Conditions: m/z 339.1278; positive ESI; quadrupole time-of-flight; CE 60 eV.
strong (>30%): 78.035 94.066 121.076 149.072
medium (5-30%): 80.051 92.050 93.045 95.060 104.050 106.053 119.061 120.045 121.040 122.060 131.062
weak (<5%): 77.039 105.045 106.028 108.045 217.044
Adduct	[M+H]+
Precursor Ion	C18H19N4OS+
Formula	C18H18N4OS
Smiles	N(C(=O)c1cccnc1N(C)C)c1ccc2nc(C3CC3)sc2c1
